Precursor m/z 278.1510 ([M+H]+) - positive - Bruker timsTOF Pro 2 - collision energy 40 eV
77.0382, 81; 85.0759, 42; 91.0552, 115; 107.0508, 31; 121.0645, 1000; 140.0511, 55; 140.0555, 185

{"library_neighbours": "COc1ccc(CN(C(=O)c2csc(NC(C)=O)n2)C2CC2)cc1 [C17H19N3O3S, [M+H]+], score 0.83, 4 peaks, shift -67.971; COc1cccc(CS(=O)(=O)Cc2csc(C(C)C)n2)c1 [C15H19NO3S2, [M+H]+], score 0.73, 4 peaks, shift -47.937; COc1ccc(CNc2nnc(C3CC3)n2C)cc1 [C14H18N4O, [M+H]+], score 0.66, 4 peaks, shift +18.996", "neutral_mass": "277.1426", "candidate_formulas": "C12H24NO4P (-2.1 ppm), C13H24ClNO3 (-2.7 ppm), C14H19N3O3 (+3.9 ppm), C12H21F2N3S (+4.7 ppm), C8H20N7O2P (+7.6 ppm); 12 CHNOPSFCl formulas within 10 ppm", "formula": "C14H19N3O3", "fragments": "121.0645 C8H9O+, 107.0508 C7H7O+, 91.0552 C7H7+, 85.0759 C4H9N2+, 77.0382 C6H5+", "diagnostic_ions": "121.0645 = methoxybenzyl; 107.0508 = hydroxybenzyl; 91.0552 = benzyl/tropylium; 77.0382 = phenyl", "smiles": "C(=O)(CN1CCNC(=O)C1)NCc1ccc(OC)cc1", "name": "N-[(4-methoxyphenyl)methyl]-2-(3-oxopiperazin-1-yl)acetamide"}
